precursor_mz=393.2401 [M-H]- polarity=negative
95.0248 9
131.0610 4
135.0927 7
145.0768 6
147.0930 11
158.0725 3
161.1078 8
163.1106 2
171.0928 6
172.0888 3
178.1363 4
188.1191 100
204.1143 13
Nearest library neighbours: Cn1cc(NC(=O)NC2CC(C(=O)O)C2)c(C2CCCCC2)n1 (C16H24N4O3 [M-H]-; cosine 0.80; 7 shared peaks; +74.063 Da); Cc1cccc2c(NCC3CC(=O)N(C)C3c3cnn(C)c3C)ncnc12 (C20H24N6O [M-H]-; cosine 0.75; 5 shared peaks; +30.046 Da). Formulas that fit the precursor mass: C14H34N8O3S (-0.2 ppm), C22H30N6O (-1.9 ppm), C23H36FO2P (+9.3 ppm); 41 CHNOPSFCl formulas within 10 ppm. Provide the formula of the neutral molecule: C22H30N6O. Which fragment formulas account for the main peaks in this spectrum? 204.1143 C11H14N3O-; 188.1191 C11H14N3-; 178.1363 C10H16N3-; 171.0928 C11H11N2-; 161.1078 C10H13N2-; 147.0930 C9H11N2-; 145.0768 C9H9N2-; 135.0927 C8H11N2-. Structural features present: urea; pyrrolidine; pyrazole. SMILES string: Cn1cc(NC(=O)N2C3C=C(c4ccnn4C)CC2CC3)c(C2CCCCC2)n1. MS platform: Bruker timsTOF Pro 2. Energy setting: 40 eV. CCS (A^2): 213.2.
